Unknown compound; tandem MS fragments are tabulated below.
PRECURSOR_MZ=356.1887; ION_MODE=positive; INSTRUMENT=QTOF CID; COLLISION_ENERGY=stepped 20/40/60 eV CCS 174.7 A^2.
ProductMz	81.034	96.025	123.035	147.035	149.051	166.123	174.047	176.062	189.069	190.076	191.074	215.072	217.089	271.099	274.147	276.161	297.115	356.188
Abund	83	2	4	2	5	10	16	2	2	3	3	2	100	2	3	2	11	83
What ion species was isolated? [M+H]+. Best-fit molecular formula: C19H22FN5O. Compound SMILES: CC(C)N(CCNc1ccnc(-c2ccc(F)cn2)n1)Cc1ccco1.
